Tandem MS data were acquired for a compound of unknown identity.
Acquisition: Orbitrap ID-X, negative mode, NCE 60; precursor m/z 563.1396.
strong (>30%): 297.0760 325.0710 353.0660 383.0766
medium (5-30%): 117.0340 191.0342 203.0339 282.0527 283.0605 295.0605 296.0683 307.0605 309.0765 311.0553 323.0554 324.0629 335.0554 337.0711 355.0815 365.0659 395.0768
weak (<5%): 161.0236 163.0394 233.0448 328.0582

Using [M-H]-, the arithmetic 563.1396 + 1.0073 gives 564.1469 Da for M.
Against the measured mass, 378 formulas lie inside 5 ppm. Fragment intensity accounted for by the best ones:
C22H26FN8O5PS 0.0 ppm, 98%
C25H23F3N4O8 +0.1 ppm, 100%
C29H32ClF2O3PS +0.4 ppm, 100%
C26H28O14 -1.8 ppm, 100%
Candidate C26H28O14 preferred (-1.8 ppm, RDBE 13); candidates such as C25H23F3N4O8 achieve the same coverage only with more heteroatom kinds.
Fragment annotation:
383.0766 C20H15O8-, loss of a hexose (C6H12O6)
365.0659 C20H13O7-, loss of C6H14O7
353.0660 C19H13O7-, loss of C7H14O7
325.0710 C18H13O6-, loss of C8H14O8
323.0554 C18H11O6-, loss of C8H16O8
297.0760 C17H13O5-, loss of C9H14O9
296.0683 C17H12O5-, loss of C9H15O9
Class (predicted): Flavonoid glycosides
Taxa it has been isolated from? Passiflora incarnata, Vicia faba and others
Annotated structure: Vicenin-1 (C26H28O14), OCC1OC(c2c(O)c(C3OCC(O)C(O)C3O)c(O)c3c(=O)cc(-c4ccc(O)cc4)oc23)C(O)C(O)C1O
